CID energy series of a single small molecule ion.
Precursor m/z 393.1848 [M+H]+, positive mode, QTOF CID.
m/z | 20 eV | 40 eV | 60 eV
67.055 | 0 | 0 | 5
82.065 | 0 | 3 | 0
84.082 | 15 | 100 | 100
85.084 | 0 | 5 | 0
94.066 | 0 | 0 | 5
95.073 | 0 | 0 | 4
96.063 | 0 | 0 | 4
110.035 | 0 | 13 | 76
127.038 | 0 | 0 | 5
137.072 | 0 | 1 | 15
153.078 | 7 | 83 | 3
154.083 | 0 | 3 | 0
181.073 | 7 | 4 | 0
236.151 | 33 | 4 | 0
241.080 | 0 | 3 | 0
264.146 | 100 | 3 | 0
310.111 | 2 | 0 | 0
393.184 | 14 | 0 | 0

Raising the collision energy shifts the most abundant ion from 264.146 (C12H18N5O2+) to 84.082 (C5H10N+).
Can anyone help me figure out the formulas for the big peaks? 264.146 C12H18N5O2+; 236.151 C11H18N5O+; 110.035 C4H4N3O+; 84.082 C5H10N+
What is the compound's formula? C18H22F2N6O2
Connectivity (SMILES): O=C(c1nnn(C2CCNCC2)c1C)N(C)CC(=O)Nc1cc(F)cc(F)c1
